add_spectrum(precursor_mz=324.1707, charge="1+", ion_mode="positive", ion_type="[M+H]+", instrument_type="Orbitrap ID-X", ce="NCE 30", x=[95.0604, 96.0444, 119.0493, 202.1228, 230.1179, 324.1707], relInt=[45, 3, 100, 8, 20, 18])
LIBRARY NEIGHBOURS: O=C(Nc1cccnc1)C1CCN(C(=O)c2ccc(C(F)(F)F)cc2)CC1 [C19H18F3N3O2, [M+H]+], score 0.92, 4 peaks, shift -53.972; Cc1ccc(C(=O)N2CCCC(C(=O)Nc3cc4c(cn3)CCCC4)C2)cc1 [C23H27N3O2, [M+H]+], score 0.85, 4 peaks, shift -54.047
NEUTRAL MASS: 323.1634
FORMULA: C19H21N3O2
SMILES: Cc1ccc(C(=O)N2CCCC(C(=O)Nc3ccncc3)C2)cc1
NAME: 1-(4-methylbenzoyl)-N-(pyridin-4-yl)piperidine-3-carboxamide
